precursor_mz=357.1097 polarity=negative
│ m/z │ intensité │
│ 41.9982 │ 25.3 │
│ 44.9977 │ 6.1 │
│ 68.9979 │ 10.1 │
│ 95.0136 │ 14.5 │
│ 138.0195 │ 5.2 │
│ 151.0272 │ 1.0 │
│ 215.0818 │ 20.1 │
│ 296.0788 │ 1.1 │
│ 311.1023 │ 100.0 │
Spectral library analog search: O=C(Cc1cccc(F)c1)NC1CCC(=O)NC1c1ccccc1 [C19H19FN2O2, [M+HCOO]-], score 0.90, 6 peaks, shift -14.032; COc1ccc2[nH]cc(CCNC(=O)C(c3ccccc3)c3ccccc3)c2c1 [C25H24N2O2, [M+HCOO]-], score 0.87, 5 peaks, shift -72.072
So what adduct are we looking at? [M+HCOO]-
Mass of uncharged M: 312.1110
Which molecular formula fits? C17H16N2O4
Are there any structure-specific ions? 41.9982 = cyanate
Q: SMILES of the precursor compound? COc1ccc2[nH]cc(CCNC(=O)c3cc(=O)cco3)c2c1
Name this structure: Piromelatine
Instrument: Orbitrap ID-X, MSn scans merged into one pseudo-MS2
Energy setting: stepped or merged NCE 15/20/40/60
